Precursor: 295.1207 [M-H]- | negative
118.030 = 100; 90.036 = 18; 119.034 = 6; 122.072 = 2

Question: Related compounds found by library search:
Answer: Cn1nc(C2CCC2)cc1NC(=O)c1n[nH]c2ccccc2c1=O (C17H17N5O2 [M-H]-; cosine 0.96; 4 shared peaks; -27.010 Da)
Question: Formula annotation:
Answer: C16H16N4O2
Question: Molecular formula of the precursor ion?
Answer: C16H15N4O2-
Question: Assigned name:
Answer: 2-(4-cyanophenoxy)-N-(3-cyclopropyl-1H-pyrazol-5-yl)propanamide
Question: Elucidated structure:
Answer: CC(Oc1ccc(C#N)cc1)C(=O)Nc1cc(C2CC2)n[nH]1
Question: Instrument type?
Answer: Bruker timsTOF Pro 2
Question: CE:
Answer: 60 eV
Question: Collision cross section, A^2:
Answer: 177.2
